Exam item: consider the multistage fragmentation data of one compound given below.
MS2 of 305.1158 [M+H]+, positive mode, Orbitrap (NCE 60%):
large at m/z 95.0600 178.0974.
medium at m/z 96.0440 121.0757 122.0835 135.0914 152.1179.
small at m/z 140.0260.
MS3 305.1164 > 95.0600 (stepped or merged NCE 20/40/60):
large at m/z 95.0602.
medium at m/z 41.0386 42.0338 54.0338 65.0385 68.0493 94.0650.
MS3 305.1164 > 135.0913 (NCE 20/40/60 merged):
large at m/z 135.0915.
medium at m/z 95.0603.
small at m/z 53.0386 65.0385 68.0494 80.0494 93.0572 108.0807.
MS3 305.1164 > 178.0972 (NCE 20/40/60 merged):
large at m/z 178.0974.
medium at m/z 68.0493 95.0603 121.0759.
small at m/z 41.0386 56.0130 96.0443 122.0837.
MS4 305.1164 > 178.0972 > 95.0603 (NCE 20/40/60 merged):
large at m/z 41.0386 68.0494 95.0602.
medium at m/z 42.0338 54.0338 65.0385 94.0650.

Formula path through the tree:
C15H18ClN4O+ -(C10H11ClN2O)-> C5H7N2+
C15H18ClN4O+ -(C7H7ClN2O)-> C8H11N2+
C15H18ClN4O+ -(C6H6ClN)-> C9H12N3O+ -(C4H5NO)-> C5H7N2+
{"formula": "C15H17ClN4O", "smiles": "Cc1cnn(CC2CN(C(=O)Nc3ccccc3Cl)C2)c1"}
